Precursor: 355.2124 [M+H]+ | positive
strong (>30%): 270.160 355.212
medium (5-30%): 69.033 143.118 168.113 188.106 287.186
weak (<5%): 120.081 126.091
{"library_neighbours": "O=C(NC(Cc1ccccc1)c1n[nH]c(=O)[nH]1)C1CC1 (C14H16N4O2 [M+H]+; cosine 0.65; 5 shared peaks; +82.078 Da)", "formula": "C20H26N4O2", "smiles": "O=C(NC(Cc1ccccc1)c1nnc(N2CCCCCC2)o1)C1CC1", "instrument": "Orbitrap ID-X", "collision_energy": "NCE 20"}
